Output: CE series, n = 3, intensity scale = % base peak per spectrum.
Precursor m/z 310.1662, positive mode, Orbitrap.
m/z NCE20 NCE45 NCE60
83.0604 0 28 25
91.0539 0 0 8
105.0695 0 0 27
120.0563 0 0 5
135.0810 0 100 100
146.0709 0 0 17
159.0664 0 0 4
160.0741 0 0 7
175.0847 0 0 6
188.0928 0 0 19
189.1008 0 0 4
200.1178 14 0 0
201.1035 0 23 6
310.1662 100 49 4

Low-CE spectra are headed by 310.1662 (C17H20N5O+); high-CE spectra are headed by 135.0810 (C9H11O+).
Adduct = [M+H]+
Fragments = 200.1178 C12H14N3+; 188.0928 C9H10N5+; 135.0810 C9H11O+; 105.0695 C8H9+; 83.0604 C4H7N2+
Formula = C17H19N5O
Smiles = COc1cccc(CCNc2cc(-n3ccnc3C)ncn2)c1
